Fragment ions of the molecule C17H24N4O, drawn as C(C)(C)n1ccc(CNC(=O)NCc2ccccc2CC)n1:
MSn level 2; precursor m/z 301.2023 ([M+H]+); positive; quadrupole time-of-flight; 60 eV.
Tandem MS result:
Ion m/z,I,label
77.0394,0.05,C6H5+
81.0454,1.00,C4H5N2+
91.0549,0.17,C7H7+
103.0548,0.05,C8H7+
104.0622,0.04,C8H8+
115.0546,0.04,C9H7+
117.0704,0.08,C9H9+
119.0860,0.09,C9H11+
123.0922,0.06,C7H11N2+
